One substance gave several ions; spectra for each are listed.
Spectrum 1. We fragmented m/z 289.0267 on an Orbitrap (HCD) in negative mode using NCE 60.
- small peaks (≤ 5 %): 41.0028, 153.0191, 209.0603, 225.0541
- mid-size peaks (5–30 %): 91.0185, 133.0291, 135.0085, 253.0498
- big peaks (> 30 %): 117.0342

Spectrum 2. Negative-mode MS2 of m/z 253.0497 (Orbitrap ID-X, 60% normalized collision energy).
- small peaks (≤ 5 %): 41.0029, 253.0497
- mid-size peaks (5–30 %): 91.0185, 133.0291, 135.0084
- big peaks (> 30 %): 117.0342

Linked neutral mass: 254.0573 from 289.0267 as [M+Cl]-, 254.0570 from 253.0497 as [M-H]-
{"formula": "C15H10O4", "fragments": "from the [M-H]- precursor, 133.0291 C8H5O2-, 117.0342 C8H5O-, 91.0185 C6H3O-", "class": "Flavones", "name": "4',5-Dihydroxyflavone", "smiles": "O=c1cc(-c2ccc(O)cc2)oc2cccc(O)c12"}
